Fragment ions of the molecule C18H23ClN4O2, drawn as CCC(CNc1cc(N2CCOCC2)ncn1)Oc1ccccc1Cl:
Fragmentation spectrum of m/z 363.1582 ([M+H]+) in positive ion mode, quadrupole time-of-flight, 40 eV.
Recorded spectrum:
"122.072","2" [C6H8N3+]
"135.067","7" [C6H7N4+]
"149.084","8"
"150.091","7" [C9H12NO+]
"165.079","3"
"179.094","5" [C8H11N4O+]
"180.101","41"
"181.109","28" [C8H13N4O+]
"193.109","25" [C9H13N4O+]
"205.109","4" [C10H13N4O+]
"207.125","4" [C10H15N4O+]
"221.141","3" [C11H17N4O+]
"235.156","100" [C12H19N4O+]
"363.159","7" [C18H24ClN4O2+]
